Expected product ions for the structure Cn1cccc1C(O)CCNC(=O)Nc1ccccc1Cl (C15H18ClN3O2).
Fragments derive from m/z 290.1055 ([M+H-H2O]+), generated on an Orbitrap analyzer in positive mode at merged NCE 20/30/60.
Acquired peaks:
m/z = 42.0337; 56.0492; 79.0539; 80.0491; 120.0804; 209.0475
Abund = 9; 14; 7; 3; 100; 2
ion = C2H4N+; C3H6N+; C6H7+; C5H6N+; C8H10N+; C10H10ClN2O+
